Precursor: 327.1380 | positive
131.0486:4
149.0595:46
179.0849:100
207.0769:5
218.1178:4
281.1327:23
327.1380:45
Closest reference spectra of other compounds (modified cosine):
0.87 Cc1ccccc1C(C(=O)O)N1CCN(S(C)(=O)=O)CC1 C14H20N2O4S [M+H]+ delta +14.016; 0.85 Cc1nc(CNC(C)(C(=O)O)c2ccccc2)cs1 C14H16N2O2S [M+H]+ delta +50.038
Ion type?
[M+H]+
Top-ranked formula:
C15H22N2O4S
Which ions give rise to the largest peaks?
281.1327 C14H21N2O2S+, 218.1178 C13H16NO2+, 179.0849 C6H15N2O2S+, 149.0595 C9H9O2+
Substructure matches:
carboxylic acid, tertiary amine, sulfonamide, benzene ring, pyrrolidine
Best-matching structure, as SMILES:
C1CC(S(=O)(=O)NCC)CN1C(C(=O)O)c1ccccc1C
MS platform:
Orbitrap ID-X
Energy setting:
NCE 20%
